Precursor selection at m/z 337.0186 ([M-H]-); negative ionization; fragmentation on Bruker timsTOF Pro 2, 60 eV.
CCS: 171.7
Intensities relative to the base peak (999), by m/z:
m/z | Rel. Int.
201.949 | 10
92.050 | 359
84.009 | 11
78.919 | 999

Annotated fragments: 92.050 C6H6N-; 78.919 Br-. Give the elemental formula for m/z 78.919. Br-. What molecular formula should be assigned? C14H15BrN2O3. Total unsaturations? 8. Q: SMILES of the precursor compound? Cc1cc(Br)oc1C(=O)NC(CO)Cc1ccncc1.
